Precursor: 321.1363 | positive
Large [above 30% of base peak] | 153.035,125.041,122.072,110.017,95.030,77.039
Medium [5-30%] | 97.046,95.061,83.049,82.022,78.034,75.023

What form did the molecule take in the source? [M+H]+. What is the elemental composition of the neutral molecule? C15H17FN4O3. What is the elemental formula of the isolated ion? C15H18FN4O3+. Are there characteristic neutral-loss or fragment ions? 77.039 = phenyl. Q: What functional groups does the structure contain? amide, methoxy, benzene ring, aryl fluoride. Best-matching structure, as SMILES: COc1cccc(C(=O)NCC2CCOC2c2ncn[nH]2)c1F. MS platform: Bruker timsTOF Pro 2. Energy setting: 60 eV. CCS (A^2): 173.0.
